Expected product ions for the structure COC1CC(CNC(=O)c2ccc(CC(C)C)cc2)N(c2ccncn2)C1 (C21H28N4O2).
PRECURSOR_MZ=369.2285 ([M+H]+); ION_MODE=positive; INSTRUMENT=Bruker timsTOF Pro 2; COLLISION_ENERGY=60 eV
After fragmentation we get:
above 30% of base peak:
91.0553 [C7H7+]	161.0974 [C11H13O+]
5-30%:
90.0475 [C7H6+]	105.0708	108.0568 [C5H6N3+]	118.0427 [C6H4N3+]	119.0499 [C8H7O+]	120.0564 [C6H6N3+]	133.1020 [C10H13+]	137.0592	152.0825 [C7H10N3O+]	160.0876 [C9H10N3+]
below 5%:
80.0379 [C4H4N2+]	82.0662 [C5H8N+]	89.0401 [C7H5+]	131.0859 [C10H11+]	133.0768 [C8H9N2+]	136.0514 [C6H6N3O+]	192.1138 [C10H14N3O+]
CCS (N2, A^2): 202.2
